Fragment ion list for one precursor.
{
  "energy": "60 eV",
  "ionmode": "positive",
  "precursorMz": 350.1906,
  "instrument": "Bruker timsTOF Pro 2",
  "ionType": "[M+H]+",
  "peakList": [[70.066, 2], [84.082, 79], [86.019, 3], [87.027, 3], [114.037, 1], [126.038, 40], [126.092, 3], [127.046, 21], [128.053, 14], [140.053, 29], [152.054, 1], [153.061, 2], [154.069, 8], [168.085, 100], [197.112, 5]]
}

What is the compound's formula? C18H27N3O2S
What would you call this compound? N-{1-[3-(4,5-dimethyl-1,3-thiazol-2-yl)piperidine-1-carbonyl]cyclopentyl}acetamide
SMILES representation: CC(=O)NC1(C(=O)N2CCCC(c3nc(C)c(C)s3)C2)CCCC1
